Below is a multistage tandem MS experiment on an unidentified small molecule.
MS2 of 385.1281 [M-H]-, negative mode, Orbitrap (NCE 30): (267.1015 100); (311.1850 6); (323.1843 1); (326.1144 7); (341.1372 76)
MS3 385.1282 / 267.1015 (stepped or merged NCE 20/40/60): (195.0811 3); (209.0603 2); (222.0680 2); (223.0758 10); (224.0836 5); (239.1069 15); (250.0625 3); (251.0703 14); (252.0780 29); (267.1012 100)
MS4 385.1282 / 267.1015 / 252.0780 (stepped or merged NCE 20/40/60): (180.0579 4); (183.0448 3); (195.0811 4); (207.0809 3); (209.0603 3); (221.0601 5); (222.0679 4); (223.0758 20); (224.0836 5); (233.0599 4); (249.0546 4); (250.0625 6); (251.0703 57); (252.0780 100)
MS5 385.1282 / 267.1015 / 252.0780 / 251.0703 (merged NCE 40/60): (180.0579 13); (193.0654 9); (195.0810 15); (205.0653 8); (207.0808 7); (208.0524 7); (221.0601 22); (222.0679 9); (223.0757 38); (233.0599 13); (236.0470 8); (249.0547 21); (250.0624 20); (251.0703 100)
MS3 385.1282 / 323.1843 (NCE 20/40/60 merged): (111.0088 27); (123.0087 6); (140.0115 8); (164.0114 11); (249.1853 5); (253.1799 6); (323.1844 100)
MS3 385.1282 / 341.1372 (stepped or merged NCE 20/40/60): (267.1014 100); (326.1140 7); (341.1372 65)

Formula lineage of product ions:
C21H21O7-, minus C4H6O4 gives C17H15O3-, minus CH3 gives C16H12O3-, minus H gives C16H11O3-
C21H21O7-, minus CO2 gives C20H21O5-
1. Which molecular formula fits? C21H22O7
2. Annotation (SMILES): COCC1OC(=O)c2coc3c2C1(C)C1=C(C3=O)C2CCC(=O)C2(C)CC1O
